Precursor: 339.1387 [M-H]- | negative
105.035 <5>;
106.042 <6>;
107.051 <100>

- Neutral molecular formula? C16H24N2O4S
- Parent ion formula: C16H23N2O4S-
- Loss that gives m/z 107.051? C9H16N2O3S
- Output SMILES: Cc1ccc(OC(C)CNC(=O)N2CCS(=O)(=O)CC2C)cc1
- Which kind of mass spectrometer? Bruker timsTOF Pro 2
- CE: 60 eV
- CCS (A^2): 185.1
